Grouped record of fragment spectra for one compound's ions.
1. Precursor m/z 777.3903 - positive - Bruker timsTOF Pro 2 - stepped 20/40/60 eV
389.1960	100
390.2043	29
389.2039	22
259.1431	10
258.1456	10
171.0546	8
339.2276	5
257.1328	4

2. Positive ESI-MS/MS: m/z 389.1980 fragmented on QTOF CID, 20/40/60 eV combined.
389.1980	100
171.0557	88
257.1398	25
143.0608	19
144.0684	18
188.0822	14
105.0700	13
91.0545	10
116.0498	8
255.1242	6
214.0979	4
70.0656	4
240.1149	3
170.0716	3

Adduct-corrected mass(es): 388.1915 from 777.3903 as [2M+H]+; 388.1907 from 389.1980 as [M+H]+.
{"formula": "C23H24N4O2", "fragments": "from the [2M+H]+ precursor, 389.1960 C23H25N4O2+; 171.0546 C10H7N2O+", "smiles": "O=C(NC1CCN(C(=O)CCc2ccccc2)C1)c1ccc(-n2ccnc2)cc1"}
